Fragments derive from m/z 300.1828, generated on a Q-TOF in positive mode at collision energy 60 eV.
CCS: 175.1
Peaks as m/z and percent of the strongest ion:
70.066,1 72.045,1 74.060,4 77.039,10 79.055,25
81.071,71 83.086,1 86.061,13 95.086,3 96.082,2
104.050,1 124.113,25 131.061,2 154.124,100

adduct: [M+H]+
formula: C16H21N5O
smiles: c1ccc(-n2nnnc2CN2CCOC3(CCCC3)C2)cc1
